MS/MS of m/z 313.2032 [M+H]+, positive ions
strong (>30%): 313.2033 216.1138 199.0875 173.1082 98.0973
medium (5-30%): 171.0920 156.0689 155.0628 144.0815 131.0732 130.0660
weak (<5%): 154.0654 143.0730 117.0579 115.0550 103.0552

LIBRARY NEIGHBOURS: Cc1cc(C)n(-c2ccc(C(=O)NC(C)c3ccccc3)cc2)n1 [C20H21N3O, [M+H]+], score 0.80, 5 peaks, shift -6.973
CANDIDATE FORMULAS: C10H26ClFN8 (+2.0 ppm), C18H24N4O (+2.9 ppm), C18H32S2 (+4.4 ppm), C13H24F4N4 (+7.1 ppm); 19 CHNOPSFCl formulas within 10 ppm
FORMULA: C18H24N4O
NAME: 4-methyl-3-(1-methyl-1H-pyrazol-4-yl)-N-(4-methylpiperidin-4-yl)benzamide
SMILES: Cc1ccc(C(=O)NC2(C)CCNCC2)cc1-c1cnn(C)c1
INSTRUMENT: Bruker timsTOF Pro 2
COLLISION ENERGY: stepped 20/40/60 eV
CCS: 187.5
